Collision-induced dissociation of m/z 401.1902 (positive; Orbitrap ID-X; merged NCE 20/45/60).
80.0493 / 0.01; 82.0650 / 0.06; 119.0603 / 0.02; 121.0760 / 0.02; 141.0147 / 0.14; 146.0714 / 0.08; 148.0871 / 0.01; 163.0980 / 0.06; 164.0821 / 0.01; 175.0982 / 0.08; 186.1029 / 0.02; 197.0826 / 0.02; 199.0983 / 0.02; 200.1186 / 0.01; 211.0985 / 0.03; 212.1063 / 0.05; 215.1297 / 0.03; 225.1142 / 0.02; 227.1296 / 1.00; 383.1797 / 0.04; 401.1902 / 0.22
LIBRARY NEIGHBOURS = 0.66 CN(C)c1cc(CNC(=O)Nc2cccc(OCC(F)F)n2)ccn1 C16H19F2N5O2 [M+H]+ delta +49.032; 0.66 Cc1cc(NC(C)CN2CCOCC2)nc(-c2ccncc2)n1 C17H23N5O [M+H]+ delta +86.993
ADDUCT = [M+H]+
FORMULA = C20H22F2N6O
FRAGMENTS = 227.1296 C13H15N4+; 175.0982 C9H11N4+; 163.0980 C8H11N4+; 146.0714 C8H8N3+; 141.0147 C7H3F2O+
CLASS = Benzoic acids and derivatives
SMILES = CCc1c[nH]c2ncnc(N3CCC(N)(CNC(=O)c4ccc(F)cc4F)C3)c12
